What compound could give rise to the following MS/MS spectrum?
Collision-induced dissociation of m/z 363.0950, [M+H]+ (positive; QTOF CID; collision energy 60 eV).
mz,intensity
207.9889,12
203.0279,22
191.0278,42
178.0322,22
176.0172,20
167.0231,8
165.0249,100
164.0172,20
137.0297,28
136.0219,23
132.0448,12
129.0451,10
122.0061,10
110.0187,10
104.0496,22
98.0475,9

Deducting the [M+H]+ adduct from the precursor gives 363.0950 - 1.0073 = 362.0877 Da.
How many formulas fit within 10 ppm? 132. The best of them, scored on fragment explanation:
C13H19FN4O3S2 -1.5 ppm, 94%
C16H18N4O2S2 +1.7 ppm, 98%
C11H13F3N8OS -2.2 ppm, 97%
Rather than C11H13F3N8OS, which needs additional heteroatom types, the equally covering C16H18N4O2S2 is selected (+1.7 ppm, RDBE 10).
Sub-formulas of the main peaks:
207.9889 C9H6NOS2+, loss of C7H13N3O
203.0279 C10H7N2OS+, loss of C6H12N2OS
191.0278 C9H7N2OS+, loss of C7H12N2OS
176.0172 C9H6NOS+, loss of C7H13N3OS
98.0475 C4H6N2O+, loss of C12H13N2OS2
Portions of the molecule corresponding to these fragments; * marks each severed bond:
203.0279 *Cn1c(*)nc2sc3c(c2c1=O)CCC3
191.0278 *c1nc2sc3c(c2c(=O)n1*)CCC3
98.0475 *Cc1nnc(C)o1
All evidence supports C16H18N4O2S2 with the connectivity CCCn1c(SCc2nnc(C)o2)nc2sc3c(c2c1=O)CCC3.
